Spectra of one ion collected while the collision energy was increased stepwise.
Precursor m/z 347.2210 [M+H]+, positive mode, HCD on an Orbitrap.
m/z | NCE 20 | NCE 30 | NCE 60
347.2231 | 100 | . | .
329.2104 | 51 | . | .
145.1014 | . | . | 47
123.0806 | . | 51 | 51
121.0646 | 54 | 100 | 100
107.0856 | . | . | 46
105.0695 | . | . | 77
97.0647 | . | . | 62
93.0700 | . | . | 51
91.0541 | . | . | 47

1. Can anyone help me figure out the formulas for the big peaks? 329.2104 C21H29O3+; 145.1014 C11H13+; 123.0806 C8H11O+; 121.0646 C8H9O+; 107.0856 C8H11+; 105.0695 C8H9+; 97.0647 C6H9O+; 93.0700 C7H9+
2. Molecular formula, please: C21H30O4
3. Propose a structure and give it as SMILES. CC12CCC(=O)C=C1CCC1C2C(O)CC2(C)C(C(=O)CO)CCC12
4. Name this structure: Corticosterone
5. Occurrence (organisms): Homo sapiens
